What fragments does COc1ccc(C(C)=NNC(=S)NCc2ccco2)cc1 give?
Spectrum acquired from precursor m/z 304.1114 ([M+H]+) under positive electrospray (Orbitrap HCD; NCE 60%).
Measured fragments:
53.0383|19 (C4H5+)
81.0331|100 (C5H5O+)
95.0487|2 (C6H7O+)
105.0570|2 (C7H7N+)
132.0804|3 (C9H10N+)
134.0596|11 (C8H8NO+)
148.0753|2 (C9H10NO+)
149.0831|4 (C9H11NO+)
